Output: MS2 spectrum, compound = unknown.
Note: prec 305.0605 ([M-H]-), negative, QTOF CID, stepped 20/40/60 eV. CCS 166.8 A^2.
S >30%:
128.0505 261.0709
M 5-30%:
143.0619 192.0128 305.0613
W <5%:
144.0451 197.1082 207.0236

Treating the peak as [M-H]- leaves a neutral of 305.0605 + 1.0073 = 306.0678 Da.
formula_candidates=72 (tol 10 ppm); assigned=C14H14N2O4S; error=+1.1 ppm; rdbe=9
Given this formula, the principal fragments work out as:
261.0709 C13H13N2O2S-, loss of carbon dioxide (CO2)
207.0236 C9H7N2O2S-, loss of C5H6O2
192.0128 C9H6NO2S-, loss of C5H7NO2
128.0505 C9H6N-, loss of C5H7NO4S
Name: 1-(isoquinoline-5-sulfonyl)pyrrolidine-3-carboxylic acid; Formula: C14H14N2O4S; SMILES: OC(=O)C1CCN(S(=O)(=O)c2cccc3cnccc23)C1
